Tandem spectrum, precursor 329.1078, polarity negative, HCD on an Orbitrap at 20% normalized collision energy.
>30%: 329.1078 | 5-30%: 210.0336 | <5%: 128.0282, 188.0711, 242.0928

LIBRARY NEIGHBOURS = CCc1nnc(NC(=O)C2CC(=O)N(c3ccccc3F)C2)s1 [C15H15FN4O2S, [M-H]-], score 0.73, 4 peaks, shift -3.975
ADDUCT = [M-H]-
FORMULA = C16H18N4O2S
FRAGMENTS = 210.0336 C8H8N3O2S-, 188.0711 C11H10NO2-
SMILES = CCc1nnc(NC(=O)C2CC(=O)N(c3cccc(C)c3)C2)s1
